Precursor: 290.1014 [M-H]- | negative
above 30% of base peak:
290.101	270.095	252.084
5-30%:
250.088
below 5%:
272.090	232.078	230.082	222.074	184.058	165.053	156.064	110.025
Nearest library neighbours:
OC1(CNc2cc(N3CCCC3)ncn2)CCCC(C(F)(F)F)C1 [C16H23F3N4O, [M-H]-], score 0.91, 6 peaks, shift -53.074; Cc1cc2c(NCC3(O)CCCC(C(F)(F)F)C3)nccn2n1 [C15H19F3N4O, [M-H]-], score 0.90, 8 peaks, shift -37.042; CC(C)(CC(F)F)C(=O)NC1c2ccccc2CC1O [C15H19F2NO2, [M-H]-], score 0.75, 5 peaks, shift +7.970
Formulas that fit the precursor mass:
C13H16F3NO3 (+1.5 ppm), C16H18FNOS (-2.2 ppm), C11H18F5NS (+2.3 ppm), C13H19F2NO2S (-6.1 ppm), C12H22NO3PS (+9.9 ppm); 32 CHNOPSFCl formulas within 10 ppm
So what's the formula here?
C13H16F3NO3
Product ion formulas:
270.095 C13H14F2NO3-; 252.084 C13H12F2NO2-; 250.088 C13H13FNO3-
Which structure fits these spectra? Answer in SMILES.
O=C(NCC1(O)CCCC(C(F)(F)F)C1)c1ccco1
Which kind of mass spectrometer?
Bruker timsTOF Pro 2
Which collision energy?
20 eV
CCS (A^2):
161.3
